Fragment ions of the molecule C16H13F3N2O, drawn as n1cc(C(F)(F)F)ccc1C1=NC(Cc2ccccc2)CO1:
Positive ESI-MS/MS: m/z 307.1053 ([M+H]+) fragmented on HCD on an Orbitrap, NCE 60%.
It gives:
91.0542 : 100 [C7H7+];
117.0699 : 56 [C9H9+];
115.0543 : 24 [C9H7+];
164.0319 : 19;
173.0323 : 12 [C7H4F3N2+];
105.0699 : 9 [C8H9+];
65.0386 : 2
